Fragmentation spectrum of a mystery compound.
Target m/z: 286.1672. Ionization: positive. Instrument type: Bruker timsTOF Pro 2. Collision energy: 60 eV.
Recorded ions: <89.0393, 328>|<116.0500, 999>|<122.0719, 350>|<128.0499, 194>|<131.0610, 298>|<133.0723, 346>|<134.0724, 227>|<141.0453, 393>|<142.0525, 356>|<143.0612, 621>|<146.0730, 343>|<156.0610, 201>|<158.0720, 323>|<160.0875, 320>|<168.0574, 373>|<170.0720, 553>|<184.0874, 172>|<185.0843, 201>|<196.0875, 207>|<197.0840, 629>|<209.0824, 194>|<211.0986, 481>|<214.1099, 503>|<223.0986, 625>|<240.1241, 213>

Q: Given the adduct [M+H]+, what is the neutral mass? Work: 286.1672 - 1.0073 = 285.1599 Da.
Tolerance 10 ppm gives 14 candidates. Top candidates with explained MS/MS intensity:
C12H20FN5O2 -0.6 ppm, 33%
C13H24N3O2P -2.4 ppm, 47%
C14H24ClN3O -3.0 ppm, 25%
C15H19N5O +3.4 ppm, 86%
C10H19F4N5 +7.9 ppm, 36%
Preferred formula C15H19N5O -- +3.4 ppm, RDBE 9, strongest fragment support.
Subformula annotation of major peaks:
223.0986 C13H11N4+, loss of C2H9NO
214.1099 C11H12N5+, loss of C4H8O
197.0840 C11H9N4+, loss of C4H11NO
170.0720 C10H8N3+, loss of C5H12N2O
143.0612 C9H7N2+, loss of C6H13N3O
Rough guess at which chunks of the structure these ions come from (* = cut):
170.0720 *c1ncc(-c2cnc(*)c(C)c2)cn1
Final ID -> Cc1cc(-c2cnc(N3CCCC(O)C3)nc2)cnc1N | C15H19N5O
